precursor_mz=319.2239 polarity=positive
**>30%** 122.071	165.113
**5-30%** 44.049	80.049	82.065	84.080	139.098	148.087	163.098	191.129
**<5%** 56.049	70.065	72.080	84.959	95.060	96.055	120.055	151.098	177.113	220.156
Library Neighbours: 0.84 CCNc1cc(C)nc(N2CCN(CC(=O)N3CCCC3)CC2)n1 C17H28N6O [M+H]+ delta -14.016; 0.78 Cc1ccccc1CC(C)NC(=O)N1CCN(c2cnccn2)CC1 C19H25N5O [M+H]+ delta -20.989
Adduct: [M+H]+
Neutral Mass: 318.2168
Candidate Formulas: C16H26N6O (-0.6 ppm), C16H34N2S2 (+0.9 ppm), C18H29F3O (-1.3 ppm), C21H28F2 (+2.3 ppm), C13H27FN6O2 (-4.2 ppm); 7 CHNOPSFCl formulas within 5 ppm
Formula: C16H26N6O
Fragments: 165.113 C8H13N4+, 139.098 C6H11N4+, 122.071 C6H8N3+
Groups: amide, tertiary amine, piperazine, pyrrolidine
Smiles: CN(C)c1ccc(N2CCN(CC(=O)N3CCCC3)CC2)nn1
Instrument: Orbitrap ID-X
Collision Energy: 60% (normalized)
